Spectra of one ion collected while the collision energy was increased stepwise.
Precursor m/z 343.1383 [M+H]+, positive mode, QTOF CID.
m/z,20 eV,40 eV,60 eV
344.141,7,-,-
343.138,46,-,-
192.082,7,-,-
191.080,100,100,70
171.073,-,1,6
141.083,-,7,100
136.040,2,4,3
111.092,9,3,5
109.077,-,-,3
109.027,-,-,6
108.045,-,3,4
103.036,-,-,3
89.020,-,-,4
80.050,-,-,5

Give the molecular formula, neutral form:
C15H17F3N4O2
Top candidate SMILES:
Cc1nn(C)c(C)c1C(NC(=O)c1ncoc1C1CC1)C(F)(F)F
